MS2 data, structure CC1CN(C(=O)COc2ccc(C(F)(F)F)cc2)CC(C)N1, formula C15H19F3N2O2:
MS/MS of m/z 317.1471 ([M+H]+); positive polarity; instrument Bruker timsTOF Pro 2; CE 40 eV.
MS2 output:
# abundant [above 30% of base peak]
99.0688; 145.0267; 175.0373
# less abundant [5-30%]
84.0454; 98.0610; 127.0360; 147.0422; 260.0898
